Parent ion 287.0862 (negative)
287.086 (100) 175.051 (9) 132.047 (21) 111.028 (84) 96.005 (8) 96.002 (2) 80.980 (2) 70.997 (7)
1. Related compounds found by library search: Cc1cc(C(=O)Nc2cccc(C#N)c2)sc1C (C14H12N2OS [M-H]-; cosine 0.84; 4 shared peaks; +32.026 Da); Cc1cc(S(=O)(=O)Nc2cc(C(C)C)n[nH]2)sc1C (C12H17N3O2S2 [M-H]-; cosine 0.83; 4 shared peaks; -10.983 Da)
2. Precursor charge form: [M-H]-
3. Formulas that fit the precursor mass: C15H16N2O2S (+0.8 ppm), C14H18ClFO3 (+2.2 ppm), C12H15ClF2N4 (-6.4 ppm), C8H21N2O5PS (+9.0 ppm); 44 CHNOPSFCl formulas within 10 ppm
4. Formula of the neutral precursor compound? C15H16N2O2S
5. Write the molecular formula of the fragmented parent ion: C15H15N2O2S-
6. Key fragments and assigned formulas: 175.051 C9H7N2O2-, 132.047 C8H6NO-, 111.028 C6H7S-
7. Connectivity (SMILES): Cc1cc(C(=O)Nc2ccc(CC(N)=O)cc2)sc1C
8. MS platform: Bruker timsTOF Pro 2
9. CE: stepped 20/40/60 eV
10. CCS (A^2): 176.8
